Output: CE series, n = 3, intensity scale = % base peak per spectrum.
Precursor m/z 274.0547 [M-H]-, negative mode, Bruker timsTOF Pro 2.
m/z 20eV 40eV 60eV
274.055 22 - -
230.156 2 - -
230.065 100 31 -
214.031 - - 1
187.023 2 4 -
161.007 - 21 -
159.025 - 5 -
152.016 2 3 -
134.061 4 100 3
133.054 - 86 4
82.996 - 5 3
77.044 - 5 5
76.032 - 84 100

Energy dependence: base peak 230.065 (C13H12NOS-) at low CE -> 76.032 (C6H4-) at high CE.
{"fragments": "230.065 C13H12NOS-, 134.061 C8H8NO-, 133.054 C8H7NO-, 76.032 C6H4-", "formula": "C14H13NO3S", "smiles": "c1(CN(C)C(=O)c2ccc(C(=O)O)cc2)ccsc1"}
